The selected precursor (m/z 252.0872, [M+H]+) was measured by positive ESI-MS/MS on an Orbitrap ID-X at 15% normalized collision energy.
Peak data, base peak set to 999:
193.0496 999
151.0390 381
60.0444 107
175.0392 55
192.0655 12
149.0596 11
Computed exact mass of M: 251.0794
Formulas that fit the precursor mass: C13H17NS2 (-1.3 ppm), C12H13NO5 (+2.2 ppm), C9H14FNO6 (-2.4 ppm), C10H15F2NO2S (+3.1 ppm), C13H9N5O (-3.1 ppm); 6 CHNOPSFCl formulas within 5 ppm
Write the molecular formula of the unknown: C12H13NO5
Assign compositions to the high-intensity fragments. 193.0496 C10H9O4+, 175.0392 C10H7O3+, 151.0390 C8H7O3+, 60.0444 C2H6NO+
Structure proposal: CC(=O)NC(CC(=O)O)c1ccc2c(c1)OCO2
